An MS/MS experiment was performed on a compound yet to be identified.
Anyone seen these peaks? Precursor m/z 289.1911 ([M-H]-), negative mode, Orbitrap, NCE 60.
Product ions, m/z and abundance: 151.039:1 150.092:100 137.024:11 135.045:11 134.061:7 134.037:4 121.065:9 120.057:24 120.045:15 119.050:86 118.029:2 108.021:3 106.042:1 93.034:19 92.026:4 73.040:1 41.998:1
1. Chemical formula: C17H26N2O2
2. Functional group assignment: phenol, urea, benzene ring
3. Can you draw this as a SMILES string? c1c(O)cccc1C(C)N(C)C(=O)NC1CCCCCC1
